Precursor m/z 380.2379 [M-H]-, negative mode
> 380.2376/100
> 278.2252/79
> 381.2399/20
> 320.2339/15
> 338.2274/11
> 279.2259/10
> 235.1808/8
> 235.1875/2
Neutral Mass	381.2450
Candidate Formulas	C20H35N3O2S (+0.5 ppm), C13H35N9S2 (-1.3 ppm), C18H37FNO4P (+2.0 ppm), C18H40NO3PS (-3.9 ppm), C19H40ClNO2S (-4.3 ppm); 31 CHNOPSFCl formulas within 10 ppm
Formula	C20H35N3O2S
Rdbe	5
Smiles	CC(=O)NC1(C(=O)NCC2(N3CCSCC3)CCCCC2)CCCCC1
Instrument	Bruker timsTOF Pro 2
Collision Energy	20/40/60 eV combined
Ccs	196.5
